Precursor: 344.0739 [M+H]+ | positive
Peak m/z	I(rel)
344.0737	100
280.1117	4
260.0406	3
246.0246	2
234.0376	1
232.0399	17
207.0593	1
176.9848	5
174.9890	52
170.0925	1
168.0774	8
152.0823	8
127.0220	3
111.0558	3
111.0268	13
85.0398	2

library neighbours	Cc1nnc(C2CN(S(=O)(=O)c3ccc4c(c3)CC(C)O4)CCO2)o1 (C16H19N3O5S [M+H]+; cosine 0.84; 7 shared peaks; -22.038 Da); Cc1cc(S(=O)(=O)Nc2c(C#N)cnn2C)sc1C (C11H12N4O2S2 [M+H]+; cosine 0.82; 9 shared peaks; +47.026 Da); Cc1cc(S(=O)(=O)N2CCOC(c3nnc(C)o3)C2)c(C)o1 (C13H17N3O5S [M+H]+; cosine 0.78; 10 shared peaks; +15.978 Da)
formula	C13H17N3O4S2
fragments	232.0399 C7H10N3O4S+; 174.9890 C6H7O2S2+; 111.0268 C6H7S+
smiles	Cc1nnc(C2CN(S(=O)(=O)c3cc(C)sc3C)CCO2)o1
instrument	Bruker timsTOF Pro 2
collision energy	20 eV
ccs	172.2
